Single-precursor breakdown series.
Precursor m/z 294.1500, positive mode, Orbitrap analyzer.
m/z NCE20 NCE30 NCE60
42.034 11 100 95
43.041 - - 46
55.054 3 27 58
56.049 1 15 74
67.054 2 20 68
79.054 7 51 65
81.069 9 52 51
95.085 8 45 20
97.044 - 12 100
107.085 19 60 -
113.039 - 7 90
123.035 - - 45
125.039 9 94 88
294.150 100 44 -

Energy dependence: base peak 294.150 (C16H21FNO3+) at low CE -> 97.044 (C6H6F+) at high CE.
ADDUCT	[M+H]+
FORMULA	C16H20FNO3
SMILES	O=C(COc1cccc(F)c1)N1CC(C2CCOCC2)C1
